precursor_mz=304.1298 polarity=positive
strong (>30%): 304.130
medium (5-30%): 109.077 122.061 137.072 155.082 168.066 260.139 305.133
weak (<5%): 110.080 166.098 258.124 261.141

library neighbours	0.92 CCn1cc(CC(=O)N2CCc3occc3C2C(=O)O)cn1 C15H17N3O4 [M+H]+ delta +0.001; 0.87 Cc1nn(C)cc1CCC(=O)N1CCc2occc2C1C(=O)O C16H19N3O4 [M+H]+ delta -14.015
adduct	[M+H]+
candidate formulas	C15H17N3O4 (+2.0 ppm), C11H23ClFNO5 (-7.8 ppm), C15H18ClN5 (-8.4 ppm), C10H15F2N7O2 (-9.9 ppm); 37 CHNOPSFCl formulas within 10 ppm
formula	C15H17N3O4
fragments	137.072 C7H9N2O+, 122.061 C7H8NO+, 109.077 C6H9N2+
smiles	Cc1nn(C)cc1CC(=O)N1CCc2occc2C1C(=O)O
instrument	Bruker timsTOF Pro 2
collision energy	20 eV
ccs	173.6
